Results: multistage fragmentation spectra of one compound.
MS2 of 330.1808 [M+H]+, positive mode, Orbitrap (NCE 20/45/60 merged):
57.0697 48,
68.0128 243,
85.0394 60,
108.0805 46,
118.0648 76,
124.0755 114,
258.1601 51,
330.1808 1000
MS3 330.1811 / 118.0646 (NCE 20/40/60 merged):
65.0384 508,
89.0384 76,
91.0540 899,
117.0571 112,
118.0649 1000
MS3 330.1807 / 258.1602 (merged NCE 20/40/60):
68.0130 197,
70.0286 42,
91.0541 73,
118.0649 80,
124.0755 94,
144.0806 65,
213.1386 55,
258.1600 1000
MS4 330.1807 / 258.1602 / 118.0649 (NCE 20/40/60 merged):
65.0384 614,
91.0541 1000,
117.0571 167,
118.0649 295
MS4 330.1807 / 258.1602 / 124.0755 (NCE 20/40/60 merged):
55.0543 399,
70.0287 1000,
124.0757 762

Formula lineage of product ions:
C18H24N3O3+, minus C3H4O2 gives C15H20N3O+
Identify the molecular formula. C18H23N3O3. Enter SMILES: CCCCNc1cc(=O)n(-c2ccccc2C)nc1C(=O)OCC.
